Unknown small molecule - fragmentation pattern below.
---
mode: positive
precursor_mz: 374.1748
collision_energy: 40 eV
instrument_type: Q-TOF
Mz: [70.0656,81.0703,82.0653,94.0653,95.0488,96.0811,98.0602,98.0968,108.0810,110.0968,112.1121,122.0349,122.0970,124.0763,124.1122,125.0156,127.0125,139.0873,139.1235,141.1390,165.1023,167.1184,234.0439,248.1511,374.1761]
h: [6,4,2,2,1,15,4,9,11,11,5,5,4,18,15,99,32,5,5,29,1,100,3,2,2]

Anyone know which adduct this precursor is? [M+H]+. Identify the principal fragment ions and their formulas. 167.1184 C9H15N2O+; 141.1390 C8H17N2+; 125.0156 C7H6Cl+; 124.0763 C7H10NO+; 96.0811 C6H10N+. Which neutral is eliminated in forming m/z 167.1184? C10H10ClN3. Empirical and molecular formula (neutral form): C19H24ClN5O. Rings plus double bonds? 10. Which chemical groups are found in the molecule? tertiary amine; urea; benzene ring; pyrrolidine; pyrazole; aryl chloride. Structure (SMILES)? O=C(Nc1cnn(Cc2ccc(Cl)cc2)c1)N1CCC2(CCN(C)C2)C1. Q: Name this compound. N-{1-[(4-chlorophenyl)methyl]-1H-pyrazol-4-yl}-7-methyl-2,7-diazaspiro[4.4]nonane-2-carboxamide.
